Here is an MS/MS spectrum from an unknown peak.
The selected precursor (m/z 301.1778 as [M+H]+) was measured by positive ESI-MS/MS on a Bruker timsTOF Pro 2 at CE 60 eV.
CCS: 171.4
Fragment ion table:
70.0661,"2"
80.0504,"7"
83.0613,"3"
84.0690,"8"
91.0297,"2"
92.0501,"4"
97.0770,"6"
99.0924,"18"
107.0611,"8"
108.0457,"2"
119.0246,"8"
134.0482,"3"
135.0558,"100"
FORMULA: C15H20N6O
GROUPS: tertiary amine, urea, pyridine, piperazine, imidazole
SMILES: Cc1cncc(NC(=O)N2CCN(C)C(c3ncc[nH]3)C2)c1
